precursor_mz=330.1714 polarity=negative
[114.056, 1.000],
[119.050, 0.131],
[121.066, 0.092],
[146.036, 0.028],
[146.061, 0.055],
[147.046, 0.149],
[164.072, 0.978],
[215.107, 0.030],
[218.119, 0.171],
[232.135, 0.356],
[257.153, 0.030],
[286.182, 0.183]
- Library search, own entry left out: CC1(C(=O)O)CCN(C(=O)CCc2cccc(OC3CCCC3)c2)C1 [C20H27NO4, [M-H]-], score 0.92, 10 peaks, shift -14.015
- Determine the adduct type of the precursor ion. [M-H]-
- Composition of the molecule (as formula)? C19H25NO4
- Which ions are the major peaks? 232.135 C14H18NO2-; 164.072 C9H10NO2-; 114.056 C5H8NO2-
- Structural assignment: O=C(O)C1CCN(C(=O)CCc2cccc(OC3CCCC3)c2)C1
- Instrument: Bruker timsTOF Pro 2
- Which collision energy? 40 eV
- CCS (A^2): 179.8
